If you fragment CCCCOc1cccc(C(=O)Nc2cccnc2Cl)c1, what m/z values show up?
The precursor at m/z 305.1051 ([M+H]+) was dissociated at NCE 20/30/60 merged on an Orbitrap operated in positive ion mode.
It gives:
57.070:4 65.038:3 94.029:4 111.044:6 120.044:9 121.028:15 121.039:3 157.076:6 177.091:6 184.063:5 185.071:9 213.066:41 269.129:100 305.105:45
